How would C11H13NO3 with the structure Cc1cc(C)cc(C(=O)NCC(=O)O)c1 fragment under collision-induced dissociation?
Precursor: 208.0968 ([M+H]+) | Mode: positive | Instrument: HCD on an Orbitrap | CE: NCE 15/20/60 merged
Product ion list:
<peaks>
[79.0538 0.21]
[95.0488 0.11]
[103.0539 0.12] "C8H7+"
[105.0695 0.30] "C8H9+"
[123.0801 0.08]
[133.0648 1.00] "C9H9O+"
</peaks>
